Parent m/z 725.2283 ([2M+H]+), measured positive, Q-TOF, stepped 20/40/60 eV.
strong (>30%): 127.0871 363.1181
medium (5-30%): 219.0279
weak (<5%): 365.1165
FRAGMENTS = 219.0279 C12H8FOS+, 127.0871 C6H11N2O+
FORMULA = C18H19FN2O3S
RDBE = 10
GROUPS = amide; carbamate; benzene ring; thiophene; aryl fluoride
SMILES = c1(-c2ccc(F)cc2)sc(C(=O)NCCCN2CCOC2=O)cc1C
NAME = 5-(4-fluorophenyl)-4-methyl-N-[3-(2-oxo-1,3-oxazolidin-3-yl)propyl]thiophene-2-carboxamide
